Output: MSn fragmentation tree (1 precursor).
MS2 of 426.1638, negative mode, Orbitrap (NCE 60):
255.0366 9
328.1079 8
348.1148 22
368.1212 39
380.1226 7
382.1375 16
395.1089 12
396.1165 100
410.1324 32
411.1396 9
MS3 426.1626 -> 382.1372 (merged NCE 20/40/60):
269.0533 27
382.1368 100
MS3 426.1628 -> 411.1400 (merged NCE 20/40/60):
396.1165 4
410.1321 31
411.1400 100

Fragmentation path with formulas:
C23H22F2N3O3- -(C2H4O)-> C21H18F2N3O2-
C23H22F2N3O3- -(CH3)-> C22H19F2N3O3-
{"adduct": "[M-H]-", "formula": "C23H23F2N3O3", "name": "N-(3,4-DIFLUOROPHENYL)-6,7-DIMETHOXY-2-(PIPERIDINE-1-CARBONYL)QUINOLIN-4-AMINE", "smiles": "COc1cc2nc(C(=O)N3CCCCC3)cc(Nc3ccc(F)c(F)c3)c2cc1OC"}
